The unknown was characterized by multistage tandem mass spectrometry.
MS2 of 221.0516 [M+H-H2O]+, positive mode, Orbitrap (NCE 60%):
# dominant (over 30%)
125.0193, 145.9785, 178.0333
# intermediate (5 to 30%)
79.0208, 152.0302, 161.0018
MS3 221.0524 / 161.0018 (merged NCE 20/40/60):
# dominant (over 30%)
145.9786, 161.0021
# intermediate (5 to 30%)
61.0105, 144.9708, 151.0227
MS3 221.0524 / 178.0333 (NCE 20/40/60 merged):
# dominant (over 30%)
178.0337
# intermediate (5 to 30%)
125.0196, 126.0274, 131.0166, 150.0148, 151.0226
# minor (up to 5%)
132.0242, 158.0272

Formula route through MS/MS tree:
C11H7F2N2O+, minus C2H3O gives C9H4F2N2+
Give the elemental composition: C11H8F2N2O2. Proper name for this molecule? 1-(2,4-difluorophenyl)-5-methyl-1H-pyrazole-3-carboxylic acid. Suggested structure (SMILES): Cc1cc(C(=O)O)nn1-c1ccc(F)cc1F.
